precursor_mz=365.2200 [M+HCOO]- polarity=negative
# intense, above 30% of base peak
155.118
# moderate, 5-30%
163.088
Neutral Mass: 320.2212
Candidate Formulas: C17H28N4O2 (+1.8 ppm), C14H29FN4O3 (-1.8 ppm), C12H29ClN8 (+4.5 ppm), C10H25FN10O (+6.6 ppm); 12 CHNOPSFCl formulas within 10 ppm
Formula: C17H28N4O2
Precursor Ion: C18H29N4O4-
Fragments: 163.088 C9H11N2O-, 155.118 C8H15N2O-
Smiles: Cc1n[nH]c(C)c1CC(C)C(=O)NC(C)C(=O)NC1CCCC1
Name: N-[1-(cyclopentylcarbamoyl)ethyl]-3-(3,5-dimethyl-1H-pyrazol-4-yl)-2-methylpropanamide
Instrument: Bruker timsTOF Pro 2
Collision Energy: 60 eV
Ccs: 185.2
